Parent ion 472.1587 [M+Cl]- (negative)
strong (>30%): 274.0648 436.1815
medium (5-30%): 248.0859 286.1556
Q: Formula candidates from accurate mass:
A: C23H27N5O2S (+1.7 ppm), C20H26ClF2N7 (-3.0 ppm), C18H28ClN9S (+3.7 ppm); 77 CHNOPSFCl formulas within 5 ppm
Q: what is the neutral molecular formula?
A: C23H27N5O2S
Q: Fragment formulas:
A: 436.1815 C23H26N5O2S-; 286.1556 C16H20N3O2-; 248.0859 C12H14N3OS-
Q: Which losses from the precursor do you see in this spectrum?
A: ClH (hydrogen chloride) to 436.1815
Q: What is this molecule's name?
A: 2-({3-methyl-[1,2]thiazolo[5,4-b]pyridin-5-yl}formamido)-N-[3-(pyrrolidin-1-yl)phenyl]pentanamide
Q: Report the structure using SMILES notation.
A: CCCC(NC(=O)c1cnc2snc(C)c2c1)C(=O)Nc1cccc(N2CCCC2)c1
Q: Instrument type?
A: Orbitrap ID-X
Q: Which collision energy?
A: NCE 30
